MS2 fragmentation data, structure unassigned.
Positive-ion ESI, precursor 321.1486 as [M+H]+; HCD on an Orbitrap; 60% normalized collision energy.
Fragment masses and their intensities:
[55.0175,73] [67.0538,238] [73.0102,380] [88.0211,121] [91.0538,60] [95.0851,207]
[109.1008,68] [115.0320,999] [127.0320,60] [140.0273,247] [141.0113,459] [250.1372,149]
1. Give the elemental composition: C14H20N6OS
2. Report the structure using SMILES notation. Cc1cnc(NC(=O)CC2(Cn3cnnn3)CCCCC2)s1
